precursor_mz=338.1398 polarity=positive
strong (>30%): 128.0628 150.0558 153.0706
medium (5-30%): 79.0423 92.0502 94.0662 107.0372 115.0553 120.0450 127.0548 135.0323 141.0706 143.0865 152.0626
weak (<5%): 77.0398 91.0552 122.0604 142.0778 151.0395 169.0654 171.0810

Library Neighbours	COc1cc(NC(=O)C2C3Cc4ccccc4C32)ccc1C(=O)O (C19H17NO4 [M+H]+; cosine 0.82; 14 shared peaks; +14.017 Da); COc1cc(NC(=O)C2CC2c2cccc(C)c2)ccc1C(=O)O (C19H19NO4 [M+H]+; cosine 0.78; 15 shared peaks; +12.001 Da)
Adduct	[M+H]+
Formula	C20H19NO4
Fragments	153.0706 C12H9+; 150.0558 C8H8NO2+; 128.0628 C10H8+
Smiles	COc1cc(NC(=O)C2CC23CCc2ccccc23)ccc1C(=O)O
Instrument	Bruker timsTOF Pro 2
Collision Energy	60 eV
Ccs	189.5
